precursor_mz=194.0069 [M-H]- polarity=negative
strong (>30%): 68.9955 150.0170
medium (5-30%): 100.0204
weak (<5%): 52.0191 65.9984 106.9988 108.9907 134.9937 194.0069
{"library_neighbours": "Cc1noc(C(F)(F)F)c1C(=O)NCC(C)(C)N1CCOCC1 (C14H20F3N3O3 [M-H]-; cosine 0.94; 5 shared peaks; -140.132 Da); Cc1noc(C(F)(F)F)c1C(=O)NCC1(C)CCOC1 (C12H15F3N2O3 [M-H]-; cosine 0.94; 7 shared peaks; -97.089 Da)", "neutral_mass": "195.0143", "formula": "C6H4F3NO3", "fragments": "150.0170 C5H3F3NO-, 68.9955 CF3-", "neutral_losses": "CO2 (carbon dioxide) to 150.0170", "smiles": "C(=O)(O)c1c(C)noc1C(F)(F)F", "instrument": "Orbitrap ID-X", "collision_energy": "20% (normalized)"}
